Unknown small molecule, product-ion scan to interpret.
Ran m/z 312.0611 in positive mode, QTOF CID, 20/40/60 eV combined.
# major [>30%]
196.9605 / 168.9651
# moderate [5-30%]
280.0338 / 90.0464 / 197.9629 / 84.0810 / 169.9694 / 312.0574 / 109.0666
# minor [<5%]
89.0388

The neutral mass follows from [M+H-H2O]+ as 312.0611 + 17.0033 = 329.0644 Da.
Elemental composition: C14H20BrNO3, +5.3 ppm, RDBE 5.
So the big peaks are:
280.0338 C13H15BrNO+, loss of methanol (CH4O)
196.9605 C8H6BrO+, loss of C6H13NO
168.9651 C7H6Br+, loss of C7H13NO2
90.0464 C7H6+, loss of C7H13BrNO2
89.0388 C7H5+, loss of C7H14BrNO2
84.0810 C5H10N+, loss of C9H9BrO2
Which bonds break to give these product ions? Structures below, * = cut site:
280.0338 *CCC(*)(C)CNC(=O)c1ccc(Br)c(C)c1
196.9605 *C(=O)c1ccc(Br)c(C)c1
168.9651 *c1ccc(Br)c(C)c1
90.0464 *c1ccc(*)c(C)c1
The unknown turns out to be 4-bromo-N-(2-hydroxy-4-methoxy-2-methylbutyl)-3-methylbenzamide; its formula is C14H20BrNO3 and its SMILES is COCCC(C)(O)CNC(=O)c1ccc(Br)c(C)c1.
